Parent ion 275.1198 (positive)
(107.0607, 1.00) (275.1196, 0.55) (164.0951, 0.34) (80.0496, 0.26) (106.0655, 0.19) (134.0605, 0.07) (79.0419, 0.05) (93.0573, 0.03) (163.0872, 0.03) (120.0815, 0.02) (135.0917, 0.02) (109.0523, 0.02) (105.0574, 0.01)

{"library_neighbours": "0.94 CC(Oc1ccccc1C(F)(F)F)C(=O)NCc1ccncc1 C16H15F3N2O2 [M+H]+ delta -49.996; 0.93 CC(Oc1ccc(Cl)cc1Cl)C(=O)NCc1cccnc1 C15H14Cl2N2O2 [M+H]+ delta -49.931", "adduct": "[M+H]+", "formula": "C15H15FN2O2", "precursor_ion": "C15H16FN2O2+", "rdbe": "9", "smiles": "CC(Oc1ccc(F)cc1)C(=O)NCc1ccncc1", "name": "2-(4-fluorophenoxy)-N-[(pyridin-4-yl)methyl]propanamide", "instrument": "Bruker timsTOF Pro 2", "collision_energy": "stepped 20/40/60 eV", "ccs": "164.7"}
